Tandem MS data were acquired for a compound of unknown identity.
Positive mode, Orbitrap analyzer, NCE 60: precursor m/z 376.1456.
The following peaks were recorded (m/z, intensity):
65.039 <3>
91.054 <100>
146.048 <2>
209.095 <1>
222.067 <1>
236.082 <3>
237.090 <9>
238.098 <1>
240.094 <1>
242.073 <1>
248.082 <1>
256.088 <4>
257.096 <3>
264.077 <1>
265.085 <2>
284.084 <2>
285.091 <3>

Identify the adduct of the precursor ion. [M+H]+
Write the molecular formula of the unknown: C22H18FN3O2
Which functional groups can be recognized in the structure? phenol, aniline nitrogen, benzene ring, pyrimidine, aryl fluoride
Can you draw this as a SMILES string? Cc1cc(F)c(Nc2ncnc3cc(OCc4ccccc4)ccc23)cc1O
